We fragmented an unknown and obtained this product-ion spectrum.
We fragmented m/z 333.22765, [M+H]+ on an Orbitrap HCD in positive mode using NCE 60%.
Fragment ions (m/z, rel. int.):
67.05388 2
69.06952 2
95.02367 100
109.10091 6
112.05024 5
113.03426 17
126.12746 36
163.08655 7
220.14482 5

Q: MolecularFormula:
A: C18H28N4O2
Q: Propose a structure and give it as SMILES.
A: CC1(C)CCC(NC(=O)c2ccnn2C2CCCC2)(C(N)=O)CC1
